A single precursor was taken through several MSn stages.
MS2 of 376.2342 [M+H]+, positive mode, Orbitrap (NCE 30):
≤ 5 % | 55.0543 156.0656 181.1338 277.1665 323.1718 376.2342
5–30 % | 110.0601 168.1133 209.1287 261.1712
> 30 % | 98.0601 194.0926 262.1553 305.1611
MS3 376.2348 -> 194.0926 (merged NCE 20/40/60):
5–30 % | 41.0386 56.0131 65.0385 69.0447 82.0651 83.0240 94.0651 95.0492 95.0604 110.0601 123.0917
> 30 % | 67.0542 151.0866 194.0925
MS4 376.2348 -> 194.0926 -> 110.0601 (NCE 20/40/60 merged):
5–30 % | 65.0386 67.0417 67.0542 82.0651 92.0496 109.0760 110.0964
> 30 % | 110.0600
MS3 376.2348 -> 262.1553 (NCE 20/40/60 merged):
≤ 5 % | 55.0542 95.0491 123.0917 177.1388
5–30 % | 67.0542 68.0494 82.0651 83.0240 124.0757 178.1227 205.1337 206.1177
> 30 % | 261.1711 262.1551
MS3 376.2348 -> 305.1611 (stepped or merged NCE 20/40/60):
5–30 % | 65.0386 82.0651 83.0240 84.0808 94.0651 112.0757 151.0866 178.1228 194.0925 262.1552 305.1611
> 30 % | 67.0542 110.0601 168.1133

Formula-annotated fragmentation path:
C19H30N5O3+ -(C10H18N2O)-> C9H12N3O2+ -(C3H4N2O)-> C6H8NO+
C19H30N5O3+ -(C5H10N2O)-> C14H20N3O2+
C19H30N5O3+ -(C4H9N)-> C15H21N4O3+
- Assigned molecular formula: C19H29N5O3
- Any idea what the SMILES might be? Cc1noc(C2CCN(C(=O)C3CCN(C(=O)N4CCCC4)CC3)CC2)n1
